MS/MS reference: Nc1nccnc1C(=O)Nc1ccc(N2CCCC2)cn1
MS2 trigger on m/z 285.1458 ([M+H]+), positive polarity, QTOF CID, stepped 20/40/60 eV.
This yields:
high (> 30 %) at m/z 164.1189 [C9H14N3+] 285.1468 [C14H17N6O+].
mid (5–30 %) at m/z 94.0403 [C4H4N3+] 95.0608 [C5H7N2+] 96.0667 147.0922 [C9H11N2+] 162.1032 [C9H12N3+] 163.1103 190.0981 [C10H12N3O+] 267.1359 [C14H15N6+].
low (≤ 5 %) at m/z 67.0296 120.0812.
CCS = 165.4
